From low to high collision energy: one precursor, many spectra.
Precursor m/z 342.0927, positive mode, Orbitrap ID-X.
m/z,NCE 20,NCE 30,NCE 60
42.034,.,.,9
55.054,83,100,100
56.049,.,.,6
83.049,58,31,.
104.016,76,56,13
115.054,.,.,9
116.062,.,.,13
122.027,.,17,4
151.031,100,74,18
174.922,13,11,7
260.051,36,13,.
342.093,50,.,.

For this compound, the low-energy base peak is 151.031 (C9H8Cl+) and the high-energy base peak is 55.054 (C4H7+).
Precursor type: [M+H]+
Molecular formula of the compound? C16H20ClNO3S
Structure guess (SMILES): O=C(C1CCC1)N1CCC(c2ccccc2Cl)S(=O)(=O)CC1
